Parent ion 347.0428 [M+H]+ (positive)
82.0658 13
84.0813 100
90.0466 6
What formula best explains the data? C13H19BrN2O2S
SMILES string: Cc1c(Br)cccc1S(=O)(=O)N(C)C1CCNCC1
Which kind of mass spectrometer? Bruker timsTOF Pro 2
Which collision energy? 60 eV
CCS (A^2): 167.7
